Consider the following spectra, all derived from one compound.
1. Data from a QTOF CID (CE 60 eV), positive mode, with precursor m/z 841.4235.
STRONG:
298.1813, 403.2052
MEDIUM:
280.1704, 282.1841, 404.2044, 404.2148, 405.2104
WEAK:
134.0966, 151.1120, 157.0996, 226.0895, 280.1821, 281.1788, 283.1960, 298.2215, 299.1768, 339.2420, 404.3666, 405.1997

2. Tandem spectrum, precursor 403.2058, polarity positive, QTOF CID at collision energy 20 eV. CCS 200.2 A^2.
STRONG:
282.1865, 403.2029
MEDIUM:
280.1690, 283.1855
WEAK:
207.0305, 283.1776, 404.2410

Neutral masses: 420.2081 from 841.4235 as [2M+H]+, 420.2091 from 403.2058 as [M+H-H2O]+.
Molecular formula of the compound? C22H32N2O4S. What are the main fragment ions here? from the [2M+H]+ precursor, 403.2052 C22H31N2O3S+; 298.1813 C19H24NO2+; 280.1704 C19H22NO+; 151.1120 C10H15O+; 134.0966 C9H12N+. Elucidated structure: CC(C)NS(=O)(=O)Cc1ccc(CNC(=O)C23CC4CC(CC(O)(C4)C2)C3)cc1.
